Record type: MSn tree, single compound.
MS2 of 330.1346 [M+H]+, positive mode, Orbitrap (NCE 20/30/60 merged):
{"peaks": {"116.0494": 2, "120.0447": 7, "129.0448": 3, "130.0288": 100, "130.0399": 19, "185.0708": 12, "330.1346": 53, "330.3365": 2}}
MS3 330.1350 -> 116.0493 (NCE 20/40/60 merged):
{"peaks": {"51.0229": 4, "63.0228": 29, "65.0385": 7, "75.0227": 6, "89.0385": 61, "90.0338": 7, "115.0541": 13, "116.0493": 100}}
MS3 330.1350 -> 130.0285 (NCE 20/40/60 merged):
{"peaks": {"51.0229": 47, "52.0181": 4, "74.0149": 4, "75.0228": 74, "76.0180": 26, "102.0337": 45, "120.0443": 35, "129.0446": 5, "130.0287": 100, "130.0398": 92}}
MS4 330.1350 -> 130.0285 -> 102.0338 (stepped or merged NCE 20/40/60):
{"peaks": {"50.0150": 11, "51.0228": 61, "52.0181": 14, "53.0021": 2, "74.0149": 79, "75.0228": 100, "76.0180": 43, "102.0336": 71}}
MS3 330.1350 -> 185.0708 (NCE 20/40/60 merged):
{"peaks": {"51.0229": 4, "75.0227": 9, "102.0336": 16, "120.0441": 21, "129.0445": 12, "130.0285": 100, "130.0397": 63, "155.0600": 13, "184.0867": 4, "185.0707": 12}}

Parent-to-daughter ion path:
C19H16N5O+ -(C11H10N4O)-> C8H6N+
C19H16N5O+ -(C11H12N4)-> C8H4NO+ -(CO)-> C7H4N+
C19H16N5O+ -(C8H7N3)-> C11H9N2O+
{"formula": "C19H15N5O", "smiles": "N#Cc1cccc(C(=O)N2CC(n3cc(-c4ccccc4)nn3)C2)c1"}
